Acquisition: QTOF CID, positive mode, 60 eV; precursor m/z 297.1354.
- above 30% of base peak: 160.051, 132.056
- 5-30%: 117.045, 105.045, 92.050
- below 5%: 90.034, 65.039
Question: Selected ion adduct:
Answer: [M+H]+
Question: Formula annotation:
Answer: C16H16N4O2
Question: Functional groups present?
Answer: amide; benzene ring; imidazole
Question: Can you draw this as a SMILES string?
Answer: O=C(Nc1nc2ccccc2n1C1CCCC1)c1ccon1
